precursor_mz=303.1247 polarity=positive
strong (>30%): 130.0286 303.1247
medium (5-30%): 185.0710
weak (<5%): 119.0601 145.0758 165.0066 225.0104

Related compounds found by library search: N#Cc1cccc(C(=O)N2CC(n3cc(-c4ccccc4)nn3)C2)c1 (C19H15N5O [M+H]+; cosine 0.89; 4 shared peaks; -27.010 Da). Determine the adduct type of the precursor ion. [M+H]+. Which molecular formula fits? C18H14N4O. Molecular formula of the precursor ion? C18H15N4O+. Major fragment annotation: 185.0710 C11H9N2O+, 130.0286 C8H4NO+. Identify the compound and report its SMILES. N#Cc1cccc(C(=O)N2CC(n3cnc4ccccc43)C2)c1. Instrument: Orbitrap ID-X. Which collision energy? 20% (normalized).
